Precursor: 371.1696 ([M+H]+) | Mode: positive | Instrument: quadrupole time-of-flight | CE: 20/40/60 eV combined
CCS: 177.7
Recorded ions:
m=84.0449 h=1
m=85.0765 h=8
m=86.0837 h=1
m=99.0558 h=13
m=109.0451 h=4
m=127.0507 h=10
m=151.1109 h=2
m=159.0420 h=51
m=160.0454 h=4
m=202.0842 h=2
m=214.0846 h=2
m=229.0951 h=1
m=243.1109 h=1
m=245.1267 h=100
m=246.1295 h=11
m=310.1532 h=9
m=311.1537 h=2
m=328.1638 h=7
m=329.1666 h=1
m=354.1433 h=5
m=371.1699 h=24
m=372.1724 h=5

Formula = C17H21F3N4O2
Smiles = NC(=O)NC1(C(=O)N2CCN(Cc3cccc(C(F)(F)F)c3)CC2)CC1
Name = [1-(4-{[3-(trifluoromethyl)phenyl]methyl}piperazine-1-carbonyl)cyclopropyl]urea
